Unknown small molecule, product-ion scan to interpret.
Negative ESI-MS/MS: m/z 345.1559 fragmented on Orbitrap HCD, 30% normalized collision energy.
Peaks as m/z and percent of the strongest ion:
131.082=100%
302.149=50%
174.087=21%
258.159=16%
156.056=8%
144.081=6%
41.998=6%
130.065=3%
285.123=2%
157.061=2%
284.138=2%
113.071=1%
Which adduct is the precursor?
[M-H]-
Proposed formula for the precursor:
C17H21N4O4-
Label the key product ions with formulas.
302.149 C16H20N3O3-, 258.159 C15H20N3O-, 174.087 C6H12N3O3-, 144.081 C10H10N-, 131.082 C5H11N2O2-, 41.998 CNO-
Deduce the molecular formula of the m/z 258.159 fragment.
C15H20N3O-
Formula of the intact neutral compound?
C17H22N4O4
Name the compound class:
Amino acids, peptides, and analogues
Present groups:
carboxylic acid; amide; urea; benzene ring; indole
Suggested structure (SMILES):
Cc1cccc2c1ccn2CC(=O)NC(CCCNC(N)=O)C(=O)O
